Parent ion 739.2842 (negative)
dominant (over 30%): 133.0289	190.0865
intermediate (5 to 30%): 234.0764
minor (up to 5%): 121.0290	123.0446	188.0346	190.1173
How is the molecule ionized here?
[M-H]-
Molecular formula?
C37H48N4O8S2
What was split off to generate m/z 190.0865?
C26H35N3O6S2
Based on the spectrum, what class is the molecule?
Carboxylic acids and derivatives / Amino acids, peptides, and analogues
SMILES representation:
CCCCC1(CCCC)CN(c2ccccc2)c2cc(SC)c(OCC(=O)NC(C(=O)NC(CC)C(=O)O)c3ccc(O)cc3)cc2S(=O)(=O)N1
Identify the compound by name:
Odevixibat
Which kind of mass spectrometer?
Orbitrap ID-X
CE:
NCE 30%
